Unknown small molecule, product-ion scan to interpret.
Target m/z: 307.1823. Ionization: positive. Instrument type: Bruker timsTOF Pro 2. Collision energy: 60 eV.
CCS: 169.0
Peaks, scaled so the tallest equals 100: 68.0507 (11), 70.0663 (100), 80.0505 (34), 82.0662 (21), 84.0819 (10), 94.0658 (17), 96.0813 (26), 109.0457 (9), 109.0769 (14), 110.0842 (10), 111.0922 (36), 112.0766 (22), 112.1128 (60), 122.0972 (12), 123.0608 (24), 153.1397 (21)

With [M+H]+ as the ion type, we get M = 307.1823 - 1.0073 = 306.1750.
Candidate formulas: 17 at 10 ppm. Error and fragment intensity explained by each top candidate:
C10H23FN8S -0.1 ppm, 95%
C17H23FN2O2 +2.2 ppm, 100%
C9H22N8O4 -4.5 ppm, 92%
C10H20F2N8O +7.2 ppm, 100%
C12H21F3N6 -9.7 ppm, 95%
C17H23FN2O2 and C10H20F2N8O explain the fragments about equally well. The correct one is C17H23FN2O2 (+2.2 ppm, RDBE 7).
Interpretation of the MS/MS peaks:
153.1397 C9H17N2+, loss of C8H7FO2
123.0608 C8H8F+, loss of C9H16N2O2
112.1128 C7H14N+, loss of C10H10FNO2
112.0766 C6H10NO+, loss of C11H14FNO
111.0922 C6H11N2+, loss of C11H13FO2
96.0813 C6H10N+, loss of C11H14FNO2
82.0662 C5H8N+, loss of C12H16FNO2
70.0663 C4H8N+, loss of C13H16FNO2
68.0507 C4H6N+, loss of C13H18FNO2
The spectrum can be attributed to 3-(6-fluoro-2,3,4,5-tetrahydro-1,4-benzoxazepin-4-yl)-1-(propan-2-yl)piperidin-2-one, C17H23FN2O2, CC(C)N1CCCC(N2CCOc3cccc(F)c3C2)C1=O.
